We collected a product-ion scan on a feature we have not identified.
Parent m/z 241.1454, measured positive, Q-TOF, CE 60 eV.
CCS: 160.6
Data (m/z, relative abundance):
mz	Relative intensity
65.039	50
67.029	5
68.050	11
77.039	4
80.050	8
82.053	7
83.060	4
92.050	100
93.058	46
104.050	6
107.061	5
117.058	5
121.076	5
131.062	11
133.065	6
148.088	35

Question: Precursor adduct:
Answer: [M+H]+
Question: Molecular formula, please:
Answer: C14H16N4
Question: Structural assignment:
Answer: Cc1cc(NCc2ccncc2)nc(C2CC2)n1
